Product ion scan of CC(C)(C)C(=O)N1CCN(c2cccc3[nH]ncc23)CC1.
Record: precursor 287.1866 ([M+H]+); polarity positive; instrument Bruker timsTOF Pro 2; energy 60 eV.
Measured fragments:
- Mid-size peaks [5-30%]: 158.072 [C9H8N3+],116.050
- Big peaks [>30%]: 160.087 [C9H10N3+],131.061 [C8H7N2+],118.052 [C7H6N2+],133.076 [C8H9N2+],145.063,132.068
CCS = 172.5
